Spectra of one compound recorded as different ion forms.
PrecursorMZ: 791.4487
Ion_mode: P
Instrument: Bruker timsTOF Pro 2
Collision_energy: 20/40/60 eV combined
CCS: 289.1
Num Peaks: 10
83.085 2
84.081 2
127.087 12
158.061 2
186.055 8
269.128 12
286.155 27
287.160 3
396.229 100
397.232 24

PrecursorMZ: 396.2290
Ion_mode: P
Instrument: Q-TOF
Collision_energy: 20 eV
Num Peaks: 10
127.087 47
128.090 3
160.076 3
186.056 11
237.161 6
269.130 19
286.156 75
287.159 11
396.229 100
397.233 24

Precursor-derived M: 395.2207 from 791.4487 as [2M+H]+; 395.2217 from 396.2290 as [M+H]+.
Formula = C23H29N3O3
Fragments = from the [2M+H]+ precursor, 396.229 C23H30N3O3+, 286.155 C16H20N3O2+, 269.128 C16H17N2O2+, 186.055 C11H8NO2+, 127.087 C6H11N2O+
Smiles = Cc1nc(-c2ccccc2)oc1C(=O)N1CCC(NC(=O)CC2CCCC2)CC1
